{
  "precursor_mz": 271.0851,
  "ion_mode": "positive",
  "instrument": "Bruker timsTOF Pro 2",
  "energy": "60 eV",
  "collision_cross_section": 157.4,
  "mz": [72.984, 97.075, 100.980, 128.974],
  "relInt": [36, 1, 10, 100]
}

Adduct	[M+H]+
Neutral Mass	270.0771
Candidate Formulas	C9H18O7S (+1.8 ppm), C12H15ClN2O3 (+2.6 ppm), C10H11FN4O4 (+5.1 ppm), C8H19N2O4PS (-9.2 ppm); 29 CHNOPSFCl formulas within 10 ppm
Formula	C12H15ClN2O3
Fragments	128.974 C5H2ClO2+, 100.980 C4H2ClO+, 72.984 C3H2Cl+
Name	2-[1-(5-chlorofuran-2-carbonyl)piperidin-4-yl]acetamide
Smiles	NC(=O)CC1CCN(C(=O)c2ccc(Cl)o2)CC1
